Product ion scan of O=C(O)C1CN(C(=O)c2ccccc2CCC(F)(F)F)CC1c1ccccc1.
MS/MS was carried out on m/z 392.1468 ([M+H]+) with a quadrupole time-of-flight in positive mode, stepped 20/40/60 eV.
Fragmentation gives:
LARGE (above 30% of base peak): [109.045 / 137.040 / 201.053 [C10H8F3O+] / 392.148 [C21H21F3NO3+]]
MEDIUM (5-30%): [133.045 [C9H6F+] / 153.052 / 181.046 [C10H7F2O+]]
SMALL (below 5%): [161.040 [C10H6FO+] / 174.092 / 374.136 [C21H19F3NO2+]]
